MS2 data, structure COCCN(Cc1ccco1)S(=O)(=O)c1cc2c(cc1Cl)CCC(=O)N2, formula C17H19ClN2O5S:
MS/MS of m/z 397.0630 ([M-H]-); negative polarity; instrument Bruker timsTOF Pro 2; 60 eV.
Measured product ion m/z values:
major (30-100%)	143.0378 179.0147
moderate (5-30%)	235.0183 [C10H7N2O3S-]
minor (0-5%)	142.0300 [C9H4NO-] 144.0454 [C9H6NO-] 145.0527 146.0600 [C9H8NO-] 160.0410 178.0057 [C9H5ClNO-] 187.0512
